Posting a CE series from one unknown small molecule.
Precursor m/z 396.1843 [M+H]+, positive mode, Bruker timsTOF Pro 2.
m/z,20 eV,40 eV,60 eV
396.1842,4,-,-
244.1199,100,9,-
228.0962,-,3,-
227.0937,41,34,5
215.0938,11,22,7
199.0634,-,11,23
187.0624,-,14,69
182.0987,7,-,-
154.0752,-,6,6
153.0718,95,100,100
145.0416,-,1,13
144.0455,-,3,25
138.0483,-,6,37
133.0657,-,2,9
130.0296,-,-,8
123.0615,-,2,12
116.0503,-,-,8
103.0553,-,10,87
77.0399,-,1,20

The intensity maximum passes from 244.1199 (C12H14N5O+) at low energy to 153.0718 (C9H10FO+) at high energy.
1. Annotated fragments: 244.1199 C12H14N5O+, 153.0718 C9H10FO+, 123.0615 C8H8F+
2. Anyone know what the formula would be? C21H22FN5O2
3. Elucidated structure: c12nnc(CNC(C)c3c(F)cccc3OC)n1c1ccccc1c(=O)n2CC
4. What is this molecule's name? 4-ethyl-1-({[1-(2-fluoro-6-methoxyphenyl)ethyl]amino}methyl)-4H,5H-[1,2,4]triazolo[4,3-a]quinazolin-5-one
